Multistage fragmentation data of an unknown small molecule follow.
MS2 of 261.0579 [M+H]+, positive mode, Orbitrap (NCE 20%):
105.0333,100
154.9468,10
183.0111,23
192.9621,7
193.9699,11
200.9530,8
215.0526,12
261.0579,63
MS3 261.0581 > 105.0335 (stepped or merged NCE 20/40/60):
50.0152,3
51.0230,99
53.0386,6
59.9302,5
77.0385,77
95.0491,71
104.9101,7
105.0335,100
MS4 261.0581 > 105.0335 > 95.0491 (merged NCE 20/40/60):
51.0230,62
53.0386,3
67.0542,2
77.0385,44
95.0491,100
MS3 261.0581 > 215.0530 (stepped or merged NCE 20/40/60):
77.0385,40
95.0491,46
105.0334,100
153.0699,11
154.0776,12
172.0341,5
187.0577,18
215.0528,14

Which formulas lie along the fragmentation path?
C14H13O3S+ -(C7H8O2S)-> C7H5O+
C14H13O3S+ -(CH2O2)-> C13H11OS+
formula	C14H12O3S
smiles	CC(C(=O)O)c1ccc(C(=O)c2ccccc2)s1
name	tiaprofenic acid
